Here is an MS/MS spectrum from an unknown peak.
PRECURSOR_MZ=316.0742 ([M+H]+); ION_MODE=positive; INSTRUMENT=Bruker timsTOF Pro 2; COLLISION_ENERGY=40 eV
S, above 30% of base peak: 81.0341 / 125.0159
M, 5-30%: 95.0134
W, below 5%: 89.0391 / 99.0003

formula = C17H14ClNO3
name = N-[(4-chlorophenyl)methyl]-N-[(furan-2-yl)methyl]furan-2-carboxamide
smiles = O=C(c1ccco1)N(Cc1ccc(Cl)cc1)Cc1ccco1
